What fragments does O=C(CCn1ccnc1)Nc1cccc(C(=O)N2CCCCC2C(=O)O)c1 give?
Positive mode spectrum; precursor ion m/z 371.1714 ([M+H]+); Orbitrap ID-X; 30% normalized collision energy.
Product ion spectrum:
260.103	100
242.093	12 [C13H12N3O2+]
84.081	10 [C5H10N+]
325.166	9 [C18H21N4O2+]
69.045	3 [C3H5N2+]
174.055	3 [C10H8NO2+]
371.172	2 [C19H23N4O4+]
